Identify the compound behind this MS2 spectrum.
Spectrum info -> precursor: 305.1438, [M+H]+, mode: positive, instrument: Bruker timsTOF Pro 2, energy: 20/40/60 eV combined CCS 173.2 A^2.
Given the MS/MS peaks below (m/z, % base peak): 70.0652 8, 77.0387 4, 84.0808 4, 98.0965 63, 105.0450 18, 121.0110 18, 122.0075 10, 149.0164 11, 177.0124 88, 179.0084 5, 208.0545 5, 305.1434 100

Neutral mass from [M+H]+: 305.1438 - 1.0073 = 304.1365 Da.
32 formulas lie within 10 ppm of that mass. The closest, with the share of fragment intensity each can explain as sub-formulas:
C10H15F3N8 -2.1 ppm, 81%
C15H20N4OS +2.4 ppm, 94%
C13H22FN2O3P +4.3 ppm, 86%
C12H18F2N4O3 +6.0 ppm, 86%
Fragment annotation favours C15H20N4OS, with a +2.4 ppm error and RDBE of 8.
Assigned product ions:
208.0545 C9H10N3OS+, loss of C6H11N
177.0124 C8H5N2OS+, loss of C7H16N2
149.0164 C7H5N2S+, loss of C8H16N2O
122.0075 C6H4NS+, loss of C9H17N3O
98.0965 C6H12N+, loss of C9H9N3OS
84.0808 C5H10N+, loss of C10H11N3OS
70.0652 C4H8N+, loss of C11H13N3OS; pyrrolinium (proline/pyrrolidine immonium)
Likely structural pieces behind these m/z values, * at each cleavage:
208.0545 *N(C)C(=O)c1ccc(-c2cc[nH]n2)s1
177.0124 *C(=O)c1ccc(-c2cc[nH]n2)s1
149.0164 *c1ccc(-c2cc[nH]n2)s1
98.0965 *CC1CCCN1C
The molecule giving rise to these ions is CN(CC1CCCN1C)C(=O)c1ccc(-c2cc[nH]n2)s1 (C15H20N4OS).
